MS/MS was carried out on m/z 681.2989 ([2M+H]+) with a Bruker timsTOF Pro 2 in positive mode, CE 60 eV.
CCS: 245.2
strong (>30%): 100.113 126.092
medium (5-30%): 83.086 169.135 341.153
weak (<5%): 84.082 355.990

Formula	C16H24N2O4S
Fragments	126.092 C7H12NO+; 100.113 C6H14N+; 83.086 C6H11+
Diagnostic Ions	84.082 = tetrahydropyridinium (piperidine type)
Smiles	N1(C(=O)NCCOc2ccc(S(C)(=O)=O)cc2)CCC(C)CC1
